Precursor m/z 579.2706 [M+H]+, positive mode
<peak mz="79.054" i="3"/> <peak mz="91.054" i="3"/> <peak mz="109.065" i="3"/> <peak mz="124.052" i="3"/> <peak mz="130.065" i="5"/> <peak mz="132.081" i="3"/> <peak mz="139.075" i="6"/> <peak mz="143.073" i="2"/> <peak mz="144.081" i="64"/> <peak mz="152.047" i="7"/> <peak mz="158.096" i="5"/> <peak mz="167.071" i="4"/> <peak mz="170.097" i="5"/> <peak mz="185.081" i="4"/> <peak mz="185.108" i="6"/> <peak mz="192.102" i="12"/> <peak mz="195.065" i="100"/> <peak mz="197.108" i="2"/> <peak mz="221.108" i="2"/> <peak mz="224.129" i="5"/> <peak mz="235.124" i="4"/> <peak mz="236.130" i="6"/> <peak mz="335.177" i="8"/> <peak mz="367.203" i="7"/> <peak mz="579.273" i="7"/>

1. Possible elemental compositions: C27H42Cl2F6N2 (+0.7 ppm), C32H38N2O8 (+0.9 ppm), C24H43ClN6O6S (-3.5 ppm), C25H35FN8O7 (+3.5 ppm), C38H39FO2S (-3.7 ppm); 227 CHNOPSFCl formulas within 5 ppm
2. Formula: C32H38N2O8
3. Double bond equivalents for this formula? 15
4. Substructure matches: ester, methoxy, tertiary amine, benzene ring, indole, piperidine
5. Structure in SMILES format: COC(=O)C1C2CC3c4[nH]c5ccccc5c4CCN3CC2CC(OC(=O)c2cc(OC)c(OC)c(OC)c2)C1OC
6. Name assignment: Deserpidine
7. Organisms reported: Rauvolfia tetraphylla, Rauvolfia serpentina
8. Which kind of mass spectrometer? Orbitrap ID-X
9. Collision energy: stepped or merged NCE 20/45/60
